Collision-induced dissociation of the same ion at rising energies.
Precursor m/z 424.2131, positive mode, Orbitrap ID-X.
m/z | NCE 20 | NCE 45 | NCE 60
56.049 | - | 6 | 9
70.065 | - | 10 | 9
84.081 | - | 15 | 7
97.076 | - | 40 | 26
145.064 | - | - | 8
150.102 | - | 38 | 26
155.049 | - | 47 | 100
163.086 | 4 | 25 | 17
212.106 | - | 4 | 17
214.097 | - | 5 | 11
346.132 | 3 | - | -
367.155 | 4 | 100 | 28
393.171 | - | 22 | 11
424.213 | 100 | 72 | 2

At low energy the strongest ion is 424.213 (C26H26N5O+), but at high energy 155.049 (C11H7O+) outgrows it.
1. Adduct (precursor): [M+H]+
2. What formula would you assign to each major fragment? 393.171 C25H21N4O+, 367.155 C23H19N4O+, 212.106 C12H12N4+, 155.049 C11H7O+, 150.102 C8H12N3+, 97.076 C5H9N2+, 84.081 C5H10N+, 70.065 C4H8N+
3. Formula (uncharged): C26H25N5O
4. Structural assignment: CN1CCN(c2ccc(-c3ccc(NC(=O)c4cccc5ccccc45)cc3)nn2)CC1
